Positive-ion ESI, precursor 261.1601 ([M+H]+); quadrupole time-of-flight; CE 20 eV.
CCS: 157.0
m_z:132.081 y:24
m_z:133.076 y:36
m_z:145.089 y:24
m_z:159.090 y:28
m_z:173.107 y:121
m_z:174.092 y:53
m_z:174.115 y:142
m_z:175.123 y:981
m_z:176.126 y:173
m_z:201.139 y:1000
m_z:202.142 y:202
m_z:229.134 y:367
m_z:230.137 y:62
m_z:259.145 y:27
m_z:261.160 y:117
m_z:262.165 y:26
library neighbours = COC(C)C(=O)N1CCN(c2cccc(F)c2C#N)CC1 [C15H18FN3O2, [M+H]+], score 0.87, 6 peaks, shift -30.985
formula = C15H20N2O2
neutral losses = CH4O (methanol) to 229.134
smiles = COC(C)C(=O)N1CCN(C2CC2)c2ccccc21
name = 1-(4-cyclopropyl-1,2,3,4-tetrahydroquinoxalin-1-yl)-2-methoxypropan-1-one
